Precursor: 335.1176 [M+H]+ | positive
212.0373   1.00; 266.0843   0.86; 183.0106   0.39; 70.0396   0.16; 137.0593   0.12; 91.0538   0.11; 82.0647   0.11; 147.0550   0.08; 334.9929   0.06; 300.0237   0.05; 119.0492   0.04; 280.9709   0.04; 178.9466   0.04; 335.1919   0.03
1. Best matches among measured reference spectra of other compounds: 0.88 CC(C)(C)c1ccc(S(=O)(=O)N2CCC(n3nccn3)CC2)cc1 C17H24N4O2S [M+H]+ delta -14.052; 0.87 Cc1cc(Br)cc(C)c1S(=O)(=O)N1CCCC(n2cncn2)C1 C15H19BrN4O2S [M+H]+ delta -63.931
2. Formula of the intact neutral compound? C15H18N4O3S
3. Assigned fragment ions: 266.0843 C13H16NO3S+, 212.0373 C9H10NO3S+, 183.0106 C8H7O3S+
4. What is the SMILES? CC(=O)c1cccc(S(=O)(=O)N2CCC(n3nccn3)CC2)c1
5. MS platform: Orbitrap ID-X
6. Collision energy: 30% (normalized)
